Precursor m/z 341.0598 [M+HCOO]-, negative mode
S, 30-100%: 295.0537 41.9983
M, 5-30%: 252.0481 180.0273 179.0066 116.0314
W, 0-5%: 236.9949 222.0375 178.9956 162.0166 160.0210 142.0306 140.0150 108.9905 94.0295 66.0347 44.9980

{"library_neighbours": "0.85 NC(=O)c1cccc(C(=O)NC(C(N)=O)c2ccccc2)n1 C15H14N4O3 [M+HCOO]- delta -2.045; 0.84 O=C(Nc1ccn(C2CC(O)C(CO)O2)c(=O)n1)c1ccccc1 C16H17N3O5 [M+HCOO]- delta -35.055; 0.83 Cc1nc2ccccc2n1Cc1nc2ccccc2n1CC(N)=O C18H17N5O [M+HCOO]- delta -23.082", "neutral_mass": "296.0620", "candidate_formulas": "C7H16Cl2F2N4O2 (-0.8 ppm), C10H11F3N2O5 (-1.4 ppm), C18H13ClO2 (+4.0 ppm), C10H14ClF5O2 (+4.6 ppm); 30 CHNOPSFCl formulas within 5 ppm", "formula": "C10H11F3N2O5", "smiles": "C1(CO)OC(n2cc(C(F)(F)F)c(=O)[nH]c2=O)CC1O", "name": "Trifluridine", "instrument": "Orbitrap ID-X, MSn scans merged into one pseudo-MS2", "collision_energy": "stepped or merged NCE 15/20/40/60"}
